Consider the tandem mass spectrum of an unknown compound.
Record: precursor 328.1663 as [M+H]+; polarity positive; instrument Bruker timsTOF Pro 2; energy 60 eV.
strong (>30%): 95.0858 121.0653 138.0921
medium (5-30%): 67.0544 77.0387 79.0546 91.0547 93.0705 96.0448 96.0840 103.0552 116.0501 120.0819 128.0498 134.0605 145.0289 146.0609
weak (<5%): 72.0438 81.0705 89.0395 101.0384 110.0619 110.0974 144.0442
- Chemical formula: C18H21N3O3
- Name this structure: rac-N-[(3aR,7aS)-2-oxo-octahydro-1H-indol-3a-yl]-1-oxo-1,2,3,4-tetrahydroisoquinoline-4-carboxamide
- Best-matching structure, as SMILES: O=C1CC2(NC(=O)C3CNC(=O)c4ccccc43)CCCCC2N1
